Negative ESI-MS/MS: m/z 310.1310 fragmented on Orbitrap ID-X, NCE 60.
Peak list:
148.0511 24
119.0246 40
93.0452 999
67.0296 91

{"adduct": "[M-H]-", "formula": "C16H17N5O2", "smiles": "CC(C)n1nc(-c2ccco2)cc1NC(=O)Cc1cncnc1", "name": "N-[3-(furan-2-yl)-1-(propan-2-yl)-1H-pyrazol-5-yl]-2-(pyrimidin-5-yl)acetamide"}
